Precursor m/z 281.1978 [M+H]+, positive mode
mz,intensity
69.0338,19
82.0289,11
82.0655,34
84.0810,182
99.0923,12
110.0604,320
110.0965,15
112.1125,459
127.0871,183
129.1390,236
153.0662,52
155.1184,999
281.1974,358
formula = C14H24N4O2
fragments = 155.1184 C8H15N2O+; 129.1390 C7H17N2+; 127.0871 C6H11N2O+; 112.1125 C7H14N+; 110.0604 C6H8NO+
rdbe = 5
groups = tertiary amine, urea, pyrrolidine
smiles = CCN1CCCC1CNC(=O)NCc1nc(C)c(C)o1
instrument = Bruker timsTOF Pro 2
collision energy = 20/40/60 eV combined
ccs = 166.1
